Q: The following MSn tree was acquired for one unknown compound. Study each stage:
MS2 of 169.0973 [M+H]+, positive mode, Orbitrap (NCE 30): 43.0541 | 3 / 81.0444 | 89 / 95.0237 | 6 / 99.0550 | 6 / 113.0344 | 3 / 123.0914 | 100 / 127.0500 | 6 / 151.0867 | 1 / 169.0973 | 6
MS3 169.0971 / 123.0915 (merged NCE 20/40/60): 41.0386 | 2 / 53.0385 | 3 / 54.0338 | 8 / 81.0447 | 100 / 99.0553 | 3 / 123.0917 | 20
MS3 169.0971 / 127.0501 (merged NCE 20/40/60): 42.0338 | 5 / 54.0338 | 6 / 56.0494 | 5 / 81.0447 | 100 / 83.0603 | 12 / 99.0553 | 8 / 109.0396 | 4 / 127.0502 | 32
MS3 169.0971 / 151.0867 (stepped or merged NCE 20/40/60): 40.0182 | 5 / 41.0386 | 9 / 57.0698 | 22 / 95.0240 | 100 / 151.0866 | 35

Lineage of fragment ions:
C8H13N2O2+, minus CH2O2 gives C7H11N2+
C8H13N2O2+, minus C3H6 gives C5H7N2O2+
C8H13N2O2+, minus H2O gives C8H11N2O+
FORMULA: C8H12N2O2
SMILES: CC(C)n1ccc(CC(=O)O)n1
